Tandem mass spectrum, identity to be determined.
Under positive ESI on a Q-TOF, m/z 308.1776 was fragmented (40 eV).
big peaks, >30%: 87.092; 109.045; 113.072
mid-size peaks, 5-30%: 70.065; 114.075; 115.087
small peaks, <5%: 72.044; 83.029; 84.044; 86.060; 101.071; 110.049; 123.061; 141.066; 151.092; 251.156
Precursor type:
[M+H]+
What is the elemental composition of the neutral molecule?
C16H22FN3O2
Groups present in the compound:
lactam; urea; benzene ring; piperazine; aryl fluoride
SMILES:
CC1CN(C(=O)NCC(C)(C)c2cccc(F)c2)CC(=O)N1
